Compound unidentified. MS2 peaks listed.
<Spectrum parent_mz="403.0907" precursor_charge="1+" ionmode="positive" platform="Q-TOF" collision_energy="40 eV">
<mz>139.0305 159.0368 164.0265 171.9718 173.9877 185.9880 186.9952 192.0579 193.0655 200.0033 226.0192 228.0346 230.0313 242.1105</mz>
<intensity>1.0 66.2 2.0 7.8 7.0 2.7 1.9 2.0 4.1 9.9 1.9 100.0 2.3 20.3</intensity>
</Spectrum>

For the [M+H]+ case the neutral comes to 403.0907 - 1.0073 = 402.0834 Da.
formula_candidates=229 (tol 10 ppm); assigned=C17H18Cl2F2N4O; error=+2.1 ppm; rdbe=9
Formulas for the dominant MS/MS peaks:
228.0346 C11H12Cl2N+, loss of C6H7F2N3O
200.0033 C9H8Cl2N+, loss of C8H11F2N3O
173.9877 C7H6Cl2N+, loss of C10H13F2N3O
171.9718 C7H4Cl2N+, loss of C10H15F2N3O
159.0368 C6H5F2N2O+, loss of C11H14Cl2N2
Substructure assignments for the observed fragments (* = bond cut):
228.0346 *C1CCCN(c2ccc(Cl)cc2Cl)C1
159.0368 *C(=O)c1cn(C)nc1C(F)F
Annotated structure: N-[1-(2,4-dichlorophenyl)piperidin-3-yl]-3-(difluoromethyl)-1-methyl-1H-pyrazole-4-carboxamide (C17H18Cl2F2N4O), Cn1cc(C(=O)NC2CCCN(c3ccc(Cl)cc3Cl)C2)c(C(F)F)n1
